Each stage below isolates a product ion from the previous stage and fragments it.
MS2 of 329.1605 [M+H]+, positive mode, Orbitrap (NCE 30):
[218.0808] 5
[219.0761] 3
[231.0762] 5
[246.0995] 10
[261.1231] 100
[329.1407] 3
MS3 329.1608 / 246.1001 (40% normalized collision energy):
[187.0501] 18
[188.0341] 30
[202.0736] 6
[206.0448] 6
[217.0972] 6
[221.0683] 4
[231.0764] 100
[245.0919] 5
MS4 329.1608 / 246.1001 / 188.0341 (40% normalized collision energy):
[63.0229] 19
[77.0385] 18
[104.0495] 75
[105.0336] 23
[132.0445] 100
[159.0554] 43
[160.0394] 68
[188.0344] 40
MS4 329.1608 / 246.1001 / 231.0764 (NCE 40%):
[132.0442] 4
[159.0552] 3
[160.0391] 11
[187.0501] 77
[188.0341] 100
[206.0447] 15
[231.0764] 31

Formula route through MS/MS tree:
C17H21N4O3+, minus C4H7N2 gives C13H14N2O3+, minus CH3 gives C12H11N2O3+
FORMULA	C17H20N4O3
SMILES	COc1ccc(OC)c2c1cc(C(=O)NCCn1ccnc1)n2C
